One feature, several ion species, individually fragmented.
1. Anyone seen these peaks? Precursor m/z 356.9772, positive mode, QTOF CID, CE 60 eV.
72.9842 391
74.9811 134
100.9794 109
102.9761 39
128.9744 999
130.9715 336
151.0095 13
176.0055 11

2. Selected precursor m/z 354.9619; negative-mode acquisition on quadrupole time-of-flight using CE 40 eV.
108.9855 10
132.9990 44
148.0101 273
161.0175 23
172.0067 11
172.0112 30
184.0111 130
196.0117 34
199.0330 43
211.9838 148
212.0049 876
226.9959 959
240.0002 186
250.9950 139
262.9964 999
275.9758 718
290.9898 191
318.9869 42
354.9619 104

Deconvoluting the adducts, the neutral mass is 355.9699 from 356.9772 as [M+H]+, 355.9692 from 354.9619 as [M-H]-.
Chemical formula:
C13H9ClN2O4S2
Which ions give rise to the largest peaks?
from the [M-H]- precursor, 290.9898 C12H7N2O3S2-; 262.9964 C11H7N2O2S2-; 240.0002 C12H4N2O2S-; 226.9959 C8H7N2O2S2-; 148.0101 C7H4N2S-
Suggested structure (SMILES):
CS(=O)(=O)c1ccc2nc(NC(=O)c3ccc(Cl)o3)sc2c1
